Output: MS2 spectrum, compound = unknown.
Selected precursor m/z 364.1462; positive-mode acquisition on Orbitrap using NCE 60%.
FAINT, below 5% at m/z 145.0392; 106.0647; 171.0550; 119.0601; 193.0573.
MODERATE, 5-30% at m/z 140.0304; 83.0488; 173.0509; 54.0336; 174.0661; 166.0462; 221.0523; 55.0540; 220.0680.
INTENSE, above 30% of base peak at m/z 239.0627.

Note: [M+H]+ assumed; M = 364.1462 - 1.0073 = 363.1389 Da.
Got 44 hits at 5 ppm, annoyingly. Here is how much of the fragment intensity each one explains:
C12H21N5O8 -0.2 ppm, 92%
C12H20F2N7O2P +1.4 ppm, 98%
C18H19F2N3O3 -1.4 ppm, 100%
C13H25N5O3S2 -2.6 ppm, 92%
The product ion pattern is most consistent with C18H19F2N3O3 (mass error -1.4 ppm, RDBE 10).
Main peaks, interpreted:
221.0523 C11H7F2N2O+, loss of C7H13NO2
220.0680 C11H8F2N3+, loss of C7H12O3
174.0661 C9H8N3O+, loss of C9H12F2O2
173.0509 C10H6FN2+, loss of C8H14FNO3
83.0488 C5H7O+, loss of C13H13F2N3O2
55.0540 C4H7+, loss of C14H13F2N3O3
54.0336 C3H4N+, loss of C15H16F2N2O3
It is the C18H19F2N3O3 compound drawn as Cc1cn(-c2c(F)cccc2F)nc1C(=O)N1CCOCC12CCOC2.
